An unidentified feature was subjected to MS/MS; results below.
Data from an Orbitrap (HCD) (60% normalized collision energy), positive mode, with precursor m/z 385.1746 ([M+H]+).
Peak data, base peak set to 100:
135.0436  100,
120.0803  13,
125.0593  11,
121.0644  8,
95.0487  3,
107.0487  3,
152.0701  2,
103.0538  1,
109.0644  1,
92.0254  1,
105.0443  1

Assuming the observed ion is [M+H]+, M is 385.1746 - 1.0073 = 384.1673 Da.
There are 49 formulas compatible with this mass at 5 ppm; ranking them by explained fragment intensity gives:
C15H25N6O4P -0.4 ppm, 100%
C16H25ClN6O3 -0.9 ppm, 100%
C21H24N2O5 -3.1 ppm, 100%
C17H20N8O3 +3.9 ppm, 100%
The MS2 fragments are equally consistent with C21H24N2O5 and with C17H20N8O3; C21H24N2O5 is the formula (-3.1 ppm, RDBE 11).
Fragment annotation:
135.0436 C8H7O2+, loss of C13H18N2O3; methylenedioxybenzyl or methoxybenzoyl
121.0644 C8H9O+, loss of C13H16N2O4
120.0803 C8H10N+, loss of C13H15NO5; phenylalanine immonium
Here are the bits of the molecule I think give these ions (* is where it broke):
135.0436 *C(=O)c1cccc(OC)c1
120.0803 *NC(*)Cc1ccccc1
The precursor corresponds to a C21H24N2O5 species with structure COC(=O)C(Cc1ccccc1)NC(=O)CCNC(=O)c1cccc(OC)c1.
